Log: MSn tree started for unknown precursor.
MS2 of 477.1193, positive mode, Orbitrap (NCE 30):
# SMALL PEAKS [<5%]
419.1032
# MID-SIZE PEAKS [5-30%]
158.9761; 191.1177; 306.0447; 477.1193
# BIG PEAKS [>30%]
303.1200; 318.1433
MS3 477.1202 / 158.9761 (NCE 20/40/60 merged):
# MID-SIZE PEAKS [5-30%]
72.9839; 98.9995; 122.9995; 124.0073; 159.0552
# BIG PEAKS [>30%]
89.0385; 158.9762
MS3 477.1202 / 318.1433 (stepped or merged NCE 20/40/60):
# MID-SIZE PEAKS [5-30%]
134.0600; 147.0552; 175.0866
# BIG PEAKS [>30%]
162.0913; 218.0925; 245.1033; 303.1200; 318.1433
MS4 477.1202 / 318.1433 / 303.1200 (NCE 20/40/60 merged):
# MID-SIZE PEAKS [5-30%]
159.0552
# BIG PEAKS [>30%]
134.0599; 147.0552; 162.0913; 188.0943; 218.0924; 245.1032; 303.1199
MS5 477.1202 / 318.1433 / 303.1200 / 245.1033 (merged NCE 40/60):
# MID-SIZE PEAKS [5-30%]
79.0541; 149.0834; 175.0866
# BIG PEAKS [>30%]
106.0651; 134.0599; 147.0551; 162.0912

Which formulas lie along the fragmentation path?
C21H23Cl2N6O3+, minus C14H18N6O3 gives C7H5Cl2+
C21H23Cl2N6O3+, minus C7H5Cl2 gives C14H18N6O3+, minus CH3 gives C13H15N6O3+, minus CH2N2O gives C12H13N4O2+
adduct: [M+H]+
formula: C21H22Cl2N6O3
name: 4-amino-N'-[2-[(2,4-dichlorobenzyl)oxy]-4-(diethylamino)benzylidene]-1,2,5-oxadiazole-3-carbohydrazide
smiles: Clc1ccc(COc2cc(N(CC)CC)ccc2C=NNC(=O)c2nonc2N)c(Cl)c1
